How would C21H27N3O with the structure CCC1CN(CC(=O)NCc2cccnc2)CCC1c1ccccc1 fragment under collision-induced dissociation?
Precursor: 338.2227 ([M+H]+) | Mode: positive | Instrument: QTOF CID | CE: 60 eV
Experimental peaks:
Dominant (30-100%) at m/z 117.0705 [C9H9+] 91.0546 [C7H7+].
Intermediate (5-30%) at m/z 162.1029 [C9H12N3+] 120.0559 115.0547 [C9H7+] 105.0706 [C8H9+] 82.0652 [C5H8N+].
Minor (0-5%) at m/z 202.1600 [C14H20N+] 134.0722 [C7H8N3+] 131.0860 [C10H11+] 129.0698 [C10H9+] 110.0965 [C7H12N+] 108.0555 92.0491 [C6H6N+] 81.0697 [C6H9+].
